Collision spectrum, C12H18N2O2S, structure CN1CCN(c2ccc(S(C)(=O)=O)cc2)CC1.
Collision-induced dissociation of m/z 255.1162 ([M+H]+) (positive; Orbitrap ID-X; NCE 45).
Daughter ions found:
42.034 5 C2H4N+
58.065 100 C3H8N+
70.065 21 C4H8N+
71.073 5 C4H9N+
72.081 5 C4H10N+
118.065 23 C8H8N+
119.073 61 C8H9N+
132.081 8 C9H10N+
133.089 4 C9H11N+
151.063 4
161.108 7 C10H13N2+
176.131 9 C11H16N2+
198.059 40 C9H12NO2S+
210.059 10 C10H12NO2S+
253.101 5
255.117 12 C12H19N2O2S+
